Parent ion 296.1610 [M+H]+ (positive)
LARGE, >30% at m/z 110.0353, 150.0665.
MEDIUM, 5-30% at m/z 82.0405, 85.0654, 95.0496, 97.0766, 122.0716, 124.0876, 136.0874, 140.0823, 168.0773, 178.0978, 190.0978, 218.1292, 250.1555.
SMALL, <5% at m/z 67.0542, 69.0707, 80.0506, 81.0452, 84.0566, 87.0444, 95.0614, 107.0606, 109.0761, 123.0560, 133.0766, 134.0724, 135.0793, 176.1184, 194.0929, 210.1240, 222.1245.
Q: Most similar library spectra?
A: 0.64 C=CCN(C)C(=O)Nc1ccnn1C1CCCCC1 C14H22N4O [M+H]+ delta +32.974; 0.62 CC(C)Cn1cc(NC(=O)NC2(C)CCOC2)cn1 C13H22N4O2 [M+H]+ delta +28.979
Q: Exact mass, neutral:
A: 295.1532
Q: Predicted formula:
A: C14H21N3O4
Q: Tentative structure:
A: COC1(CC(=O)Nc2cnn(C(C)(C)C(=O)O)c2)CCC1
Q: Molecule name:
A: 2-{4-[2-(1-methoxycyclobutyl)acetamido]-1H-pyrazol-1-yl}-2-methylpropanoic acid
Q: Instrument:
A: Bruker timsTOF Pro 2
Q: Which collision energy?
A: 40 eV
Q: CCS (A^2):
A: 175.4
